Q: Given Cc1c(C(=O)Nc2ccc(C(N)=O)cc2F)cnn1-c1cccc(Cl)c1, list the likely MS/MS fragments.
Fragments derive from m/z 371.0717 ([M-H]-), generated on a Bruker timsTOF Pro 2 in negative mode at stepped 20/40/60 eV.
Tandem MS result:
{90.0352 (I=0.03) C6H4N- | 110.0415 (I=0.46) C6H5FN- | 126.0117 (I=0.16) | 135.0366 (I=0.15) C7H4FN2- | 153.0473 (I=0.58) | 182.0356 (I=0.02) C10H4N3O- | 191.0383 (I=0.44) C10H8ClN2- | 200.0460 (I=0.07) | 241.0723 (I=0.06) C12H9N4O2- | 351.0656 (I=0.96) C18H12ClN4O2- | 371.0721 (I=1.00) C18H13ClFN4O2-}
